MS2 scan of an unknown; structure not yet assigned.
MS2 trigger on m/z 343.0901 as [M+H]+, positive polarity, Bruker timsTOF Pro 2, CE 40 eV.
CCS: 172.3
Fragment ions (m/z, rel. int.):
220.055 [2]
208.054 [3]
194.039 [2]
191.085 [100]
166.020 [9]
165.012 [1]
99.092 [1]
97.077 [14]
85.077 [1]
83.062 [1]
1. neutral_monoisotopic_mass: 342.0820
2. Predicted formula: C13H18N4O3S2
3. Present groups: tertiary amine, sulfonamide, piperazine, thiophene, pyrimidine
4. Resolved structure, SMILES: C(C)S(=O)(=O)N1CCN(Cc2nc3ccsc3c(=O)[nH]2)CC1
